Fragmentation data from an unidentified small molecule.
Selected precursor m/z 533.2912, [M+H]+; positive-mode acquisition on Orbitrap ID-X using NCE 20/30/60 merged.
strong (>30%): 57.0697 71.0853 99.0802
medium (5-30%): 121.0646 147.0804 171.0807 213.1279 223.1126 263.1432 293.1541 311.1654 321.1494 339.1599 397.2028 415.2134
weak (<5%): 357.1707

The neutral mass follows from [M+H]+ as 533.2912 - 1.0073 = 532.2839 Da.
Tolerance 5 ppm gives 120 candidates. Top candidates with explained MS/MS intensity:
C34H36N4O2 +0.2 ppm, 97%
C30H41FO7 +0.5 ppm, 100%
C23H41FN6O5S -0.7 ppm, 98%
C24H34F2N10O2 +0.9 ppm, 100%
C28H43F3O4S +1.0 ppm, 96%
Fragment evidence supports C30H41FO7 and C24H34F2N10O2 equally; accepted formula C30H41FO7 at +0.5 ppm with RDBE 10.
Fragment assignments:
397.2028 C21H30FO6+, loss of C9H12O
339.1599 C18H24FO5+, loss of C12H18O2
321.1494 C18H22FO4+, loss of C12H20O3
213.1279 C15H17O+, loss of C15H25FO6
171.0807 C12H11O+, loss of C18H31FO6
147.0804 C10H11O+, loss of C20H31FO6
99.0802 C6H11O+, loss of C24H31FO6
71.0853 C5H11+, loss of C25H31FO7
57.0697 C4H9+, loss of C26H33FO7; butyl cation
It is Triamcinolone hexacetonide, C30H41FO7; SMILES string CC(C)(C)CC(=O)OCC(=O)C12OC(C)(C)OC1CC1C3CCC4=CC(=O)C=CC4(C)C3(F)C(O)CC12C.
Class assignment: Pregnane steroids
